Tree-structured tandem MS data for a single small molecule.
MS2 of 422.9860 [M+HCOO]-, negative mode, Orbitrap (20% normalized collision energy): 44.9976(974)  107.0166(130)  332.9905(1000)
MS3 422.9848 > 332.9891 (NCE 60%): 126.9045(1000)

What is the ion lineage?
C13H13FIN2O5- -(C2H2O4)-> C11H11FIN2O-
{"formula": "C12H12FIN2O3", "smiles": "Fc1cc(N2CC(CNC(C)=O)OC2=O)ccc1I"}
